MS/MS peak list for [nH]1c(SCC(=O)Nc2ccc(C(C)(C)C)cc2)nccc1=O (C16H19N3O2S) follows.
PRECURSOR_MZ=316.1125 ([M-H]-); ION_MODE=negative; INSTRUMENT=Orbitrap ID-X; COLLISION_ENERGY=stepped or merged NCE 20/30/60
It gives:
41.9980, 3 <CNO->
57.9751, 9 <CNS->
93.0088, 2 <C4HN2O->
95.0244, 6 <C4H3N2O->
126.9965, 14 <C4H3N2OS->
141.0121, 5 <C5H5N2OS->
166.9914, 8 <C6H3N2O2S->
173.1075, 58
242.1293, 100
316.1107, 31 <C16H18N3O2S->
